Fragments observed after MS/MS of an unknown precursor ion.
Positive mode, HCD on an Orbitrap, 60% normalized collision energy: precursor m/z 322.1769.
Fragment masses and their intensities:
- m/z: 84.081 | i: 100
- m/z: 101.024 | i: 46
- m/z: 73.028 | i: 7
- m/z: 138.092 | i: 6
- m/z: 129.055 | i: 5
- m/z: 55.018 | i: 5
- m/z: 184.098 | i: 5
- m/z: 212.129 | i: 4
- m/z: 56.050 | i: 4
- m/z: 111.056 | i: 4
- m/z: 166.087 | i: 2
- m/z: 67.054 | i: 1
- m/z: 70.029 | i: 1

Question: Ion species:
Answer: [M+H]+
Question: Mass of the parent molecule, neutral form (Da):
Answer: 321.1689
Question: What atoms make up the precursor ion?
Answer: C16H24N3O4+
Question: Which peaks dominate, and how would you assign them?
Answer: 212.129 C11H18NO3+; 184.098 C9H14NO3+; 138.092 C8H12NO+; 129.055 C6H9O3+; 101.024 C4H5O3+; 84.081 C5H10N+; 73.028 C3H5O2+; 55.018 C3H3O+
Question: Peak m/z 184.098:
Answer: C9H14NO3+
Question: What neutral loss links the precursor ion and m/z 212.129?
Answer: C5H6N2O
Question: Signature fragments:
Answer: 84.081 = tetrahydropyridinium (piperidine type)
Question: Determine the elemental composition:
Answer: C16H23N3O4
Question: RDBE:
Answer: 7
Question: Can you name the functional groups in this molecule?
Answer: ester; amide; piperidine; pyrimidine
Question: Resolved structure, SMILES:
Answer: CCOC(=O)CCC(=O)N1CCCC(Oc2ccnc(C)n2)C1
